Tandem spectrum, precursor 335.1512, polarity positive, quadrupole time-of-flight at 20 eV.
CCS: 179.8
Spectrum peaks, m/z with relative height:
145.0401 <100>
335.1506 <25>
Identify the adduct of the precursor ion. [M+H]+
Formula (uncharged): C19H18N4O2
Fragmentation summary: 145.0401 C8H5N2O+
Substructure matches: amide; lactam; benzene ring; pyrazole
Candidate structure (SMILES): CN(C(=O)c1cccc2cn[nH]c12)C1CCN(c2ccccc2)C1=O
Name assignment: N-methyl-N-(2-oxo-1-phenylpyrrolidin-3-yl)-1H-indazole-7-carboxamide
